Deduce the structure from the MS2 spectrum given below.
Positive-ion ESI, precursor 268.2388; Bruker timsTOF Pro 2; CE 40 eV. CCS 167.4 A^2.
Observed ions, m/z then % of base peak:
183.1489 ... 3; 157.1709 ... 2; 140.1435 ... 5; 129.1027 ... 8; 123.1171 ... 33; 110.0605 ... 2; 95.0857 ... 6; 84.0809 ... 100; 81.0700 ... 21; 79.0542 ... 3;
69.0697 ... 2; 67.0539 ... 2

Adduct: [M+H]+
Formula: C15H29N3O
Groups: secondary amine; urea; piperidine
Smiles: CC1(C)CC(NC(=O)NC2CCCC2)CC(C)(C)N1
